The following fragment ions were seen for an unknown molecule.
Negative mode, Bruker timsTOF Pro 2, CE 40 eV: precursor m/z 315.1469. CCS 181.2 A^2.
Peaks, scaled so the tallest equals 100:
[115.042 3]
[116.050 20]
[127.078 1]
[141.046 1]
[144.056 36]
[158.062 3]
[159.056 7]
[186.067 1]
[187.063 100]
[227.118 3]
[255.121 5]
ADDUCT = [M-H]-
FORMULA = C16H20N4O3
SMILES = O=C(NC(C)(CC(=O)O)C(C)C)c1ccc(-n2ccnn2)cc1
